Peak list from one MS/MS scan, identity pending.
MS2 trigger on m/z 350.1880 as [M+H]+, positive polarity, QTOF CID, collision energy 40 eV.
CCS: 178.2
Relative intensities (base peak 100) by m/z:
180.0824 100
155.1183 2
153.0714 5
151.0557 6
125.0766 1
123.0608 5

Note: [M+H]+ assumed; M = 350.1880 - 1.0073 = 349.1807 Da.
Neutral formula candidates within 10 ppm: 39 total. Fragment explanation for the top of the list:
C18H24FN3O3 +1.6 ppm, 100%
C10H23N9O5 -4.3 ppm, 100%
C16H21F2N7 -5.5 ppm, 100%
C11H21F2N9O2 +6.0 ppm, 100%
Fragment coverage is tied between C18H24FN3O3 and C10H23N9O5; the assignment is C18H24FN3O3 (+1.6 ppm, RDBE 8).
Annotated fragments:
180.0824 C10H11FNO+, loss of C8H14N2O2
153.0714 C9H10FO+, loss of C9H15N3O2
151.0557 C9H8FO+, loss of C9H17N3O2
123.0608 C8H8F+, loss of C10H17N3O3
With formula C18H24FN3O3, the structure that explains the spectrum is CC(=O)NC1CCCN(C(=O)CN2CCOc3cccc(F)c3C2)C1.
